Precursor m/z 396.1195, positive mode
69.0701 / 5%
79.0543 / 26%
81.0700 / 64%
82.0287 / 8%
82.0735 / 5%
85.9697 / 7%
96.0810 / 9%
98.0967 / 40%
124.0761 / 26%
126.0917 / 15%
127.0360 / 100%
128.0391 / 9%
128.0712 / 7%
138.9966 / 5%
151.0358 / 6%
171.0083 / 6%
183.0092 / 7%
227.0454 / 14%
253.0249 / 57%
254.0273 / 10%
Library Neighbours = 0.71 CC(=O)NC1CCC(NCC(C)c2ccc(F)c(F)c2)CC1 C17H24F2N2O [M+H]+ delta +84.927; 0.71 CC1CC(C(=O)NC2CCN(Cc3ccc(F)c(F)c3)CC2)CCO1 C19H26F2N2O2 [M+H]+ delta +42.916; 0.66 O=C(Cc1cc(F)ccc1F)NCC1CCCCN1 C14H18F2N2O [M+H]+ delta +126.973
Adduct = [M+H]+
Formula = C18H19F2N3O3S
Precursor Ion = C18H20F2N3O3S+
Fragments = 253.0249 C11H7F2N2OS+, 127.0360 C7H5F2+, 81.0700 C6H9+
Smiles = CC1CN(C(=O)Nc2ncc(Cc3ccc(F)c(F)c3)s2)CCC1C(=O)O
Instrument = Bruker timsTOF Pro 2
Collision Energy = 60 eV
Ccs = 197.8
